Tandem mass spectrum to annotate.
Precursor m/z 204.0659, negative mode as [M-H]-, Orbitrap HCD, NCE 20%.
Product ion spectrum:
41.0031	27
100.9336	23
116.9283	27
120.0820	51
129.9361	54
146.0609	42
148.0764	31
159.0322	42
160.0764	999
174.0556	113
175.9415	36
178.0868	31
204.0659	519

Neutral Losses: CH2O (formaldehyde) to 174.0556; CO2 (carbon dioxide) to 160.0764
Formula: C11H11NO3
Smiles: CN1C(=O)CCc2ccc(C(=O)O)cc21
